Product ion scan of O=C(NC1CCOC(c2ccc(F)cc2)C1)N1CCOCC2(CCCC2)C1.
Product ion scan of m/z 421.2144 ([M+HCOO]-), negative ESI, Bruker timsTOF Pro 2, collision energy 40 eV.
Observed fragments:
dominant [> 30 %]: m/z 97.066 [C6H9O-] / 124.113 [C8H14N-] / 154.124 [C9H16NO-]
minor [≤ 5 %]: m/z 322.062 / 337.090
CCS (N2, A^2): 202.0
